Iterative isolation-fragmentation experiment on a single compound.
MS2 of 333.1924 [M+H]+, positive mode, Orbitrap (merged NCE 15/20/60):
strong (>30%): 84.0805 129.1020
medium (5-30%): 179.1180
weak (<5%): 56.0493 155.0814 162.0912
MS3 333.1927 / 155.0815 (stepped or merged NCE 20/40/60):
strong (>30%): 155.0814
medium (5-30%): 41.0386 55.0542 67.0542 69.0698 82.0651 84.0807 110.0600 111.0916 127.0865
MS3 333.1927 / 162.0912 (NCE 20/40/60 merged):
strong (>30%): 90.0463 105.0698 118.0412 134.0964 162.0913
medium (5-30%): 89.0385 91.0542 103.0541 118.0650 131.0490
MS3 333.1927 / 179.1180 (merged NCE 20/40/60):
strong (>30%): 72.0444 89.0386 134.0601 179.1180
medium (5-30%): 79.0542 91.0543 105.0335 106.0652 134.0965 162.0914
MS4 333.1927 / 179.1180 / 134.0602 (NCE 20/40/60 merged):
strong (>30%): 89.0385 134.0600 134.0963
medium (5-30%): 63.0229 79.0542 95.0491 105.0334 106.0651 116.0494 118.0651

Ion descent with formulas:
C17H25N4O3+, minus C10H14N2O gives C7H11N2O2+
C17H25N4O3+, minus C7H13N3O2 gives C10H12NO+
C17H25N4O3+, minus C7H10N2O2 gives C10H15N2O+, minus C2H7N gives C8H8NO+
Formula: C17H24N4O3
Smiles: CN(C)C(=O)c1ccc(CNC(=O)NC2CCCCNC2=O)cc1
Name: N,N-dimethyl-4-({[(2-oxoazepan-3-yl)carbamoyl]amino}methyl)benzamide
